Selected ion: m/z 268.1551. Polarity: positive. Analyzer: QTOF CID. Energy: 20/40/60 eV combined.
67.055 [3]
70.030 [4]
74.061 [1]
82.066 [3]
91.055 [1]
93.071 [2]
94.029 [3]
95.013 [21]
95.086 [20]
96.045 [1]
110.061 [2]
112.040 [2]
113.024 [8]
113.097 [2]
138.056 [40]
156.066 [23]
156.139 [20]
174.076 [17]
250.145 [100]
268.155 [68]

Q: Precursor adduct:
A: [M+H]+
Q: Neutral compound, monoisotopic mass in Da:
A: 267.1471
Q: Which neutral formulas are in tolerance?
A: C14H21NO4 (+2.9 ppm), C9H22ClN5O2 (+6.1 ppm), C8H22N5O3P (+6.7 ppm), C15H22FNS (+8.0 ppm), C7H18FN7O3 (+8.6 ppm); 13 CHNOPSFCl formulas within 10 ppm
Q: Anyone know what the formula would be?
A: C14H21NO4
Q: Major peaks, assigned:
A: 250.145 C14H20NO3+; 174.076 C7H12NO4+; 156.139 C9H18NO+; 156.066 C7H10NO3+; 138.056 C7H8NO2+; 113.024 C5H5O3+; 95.086 C7H11+; 95.013 C5H3O2+
Q: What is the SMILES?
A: O=C(O)C1CC1C(=O)N1CCOC2(CCCCC2)C1
